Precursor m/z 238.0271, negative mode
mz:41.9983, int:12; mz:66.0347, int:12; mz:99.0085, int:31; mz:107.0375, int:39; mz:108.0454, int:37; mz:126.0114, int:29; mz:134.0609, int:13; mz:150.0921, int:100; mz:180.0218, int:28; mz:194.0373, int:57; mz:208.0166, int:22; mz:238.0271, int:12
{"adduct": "[M-H]-", "neutral_mass": "239.0349", "candidate_formulas": "C7H8F3N3OS (+1.5 ppm), C11H10ClNO3 (-2.3 ppm), C5H10F4NO3P (+3.9 ppm), C6H7F2N3O5 (-4.2 ppm); 10 CHNOPSFCl formulas within 5 ppm", "formula": "C11H10ClNO3", "neutral_losses": "CO2 (carbon dioxide) to 194.0373", "rdbe": "7", "smiles": "OC(=O)C1CC(=O)N(c2cccc(Cl)c2)C1", "instrument": "Orbitrap ID-X, MSn scans merged into one pseudo-MS2", "collision_energy": "stepped or merged NCE 20/30/40/60"}
